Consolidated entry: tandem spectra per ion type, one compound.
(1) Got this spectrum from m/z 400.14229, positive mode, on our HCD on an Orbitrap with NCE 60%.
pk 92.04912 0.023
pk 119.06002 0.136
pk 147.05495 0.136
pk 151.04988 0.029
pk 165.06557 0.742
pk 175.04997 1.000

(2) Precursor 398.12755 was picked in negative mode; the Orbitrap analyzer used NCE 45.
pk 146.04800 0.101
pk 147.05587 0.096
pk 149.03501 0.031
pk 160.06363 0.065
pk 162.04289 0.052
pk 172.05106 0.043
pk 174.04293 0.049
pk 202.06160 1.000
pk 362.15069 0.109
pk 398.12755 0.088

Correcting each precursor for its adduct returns 399.1350 from 400.14229 as [M+H]+; 399.1348 from 398.12755 as [M-H]-.
Write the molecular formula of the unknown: C21H22ClN3O3
Major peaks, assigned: from the [M+H]+ precursor, 175.04997 C9H7N2O2+, 147.05495 C8H7N2O+, 119.06002 C7H7N2+
Which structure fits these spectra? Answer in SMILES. C(NC(=O)c1ccc2[nH]c(=O)n(C)c2c1)C1(c2ccccc2Cl)CCOCC1
Name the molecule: N-{[4-(2-chlorophenyl)oxan-4-yl]methyl}-3-methyl-2-oxo-2,3-dihydro-1H-1,3-benzodiazole-5-carboxamide
